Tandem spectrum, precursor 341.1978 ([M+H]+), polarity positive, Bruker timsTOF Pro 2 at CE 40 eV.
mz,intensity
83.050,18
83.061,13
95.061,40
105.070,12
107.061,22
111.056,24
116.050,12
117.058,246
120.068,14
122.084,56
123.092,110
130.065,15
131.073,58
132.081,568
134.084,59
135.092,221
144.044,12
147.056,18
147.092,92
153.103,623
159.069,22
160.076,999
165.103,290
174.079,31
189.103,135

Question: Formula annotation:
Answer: C19H24N4O2
Question: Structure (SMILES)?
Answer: Cc1ccc(C(=O)NCC2CCOC2c2nccn2C)c(C2CC2)n1
Question: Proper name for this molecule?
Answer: 2-cyclopropyl-6-methyl-N-{[(2R,3S)-2-(1-methyl-1H-imidazol-2-yl)oxolan-3-yl]methyl}pyridine-3-carboxamide
